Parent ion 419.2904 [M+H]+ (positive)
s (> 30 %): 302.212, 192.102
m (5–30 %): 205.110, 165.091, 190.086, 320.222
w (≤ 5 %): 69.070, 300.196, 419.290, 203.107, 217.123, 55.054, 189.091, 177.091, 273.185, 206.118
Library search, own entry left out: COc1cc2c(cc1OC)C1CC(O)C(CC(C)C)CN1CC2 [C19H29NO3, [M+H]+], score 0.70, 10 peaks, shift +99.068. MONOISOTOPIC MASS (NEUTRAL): 418.2832. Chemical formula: C24H38N2O4. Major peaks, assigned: 302.212 C19H28NO2+; 205.110 C12H15NO2+; 192.102 C11H14NO2+; 190.086 C11H12NO2+; 165.091 C10H13O2+. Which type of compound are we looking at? Organic acids and derivatives / Carboxylic acids and derivatives. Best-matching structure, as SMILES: COc1cc2c(cc1OC)C1CC(OC(=O)C(N)C(C)C)C(CC(C)C)CN1CC2. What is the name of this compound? Valbenazine. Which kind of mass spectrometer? Orbitrap ID-X. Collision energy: 45% (normalized).
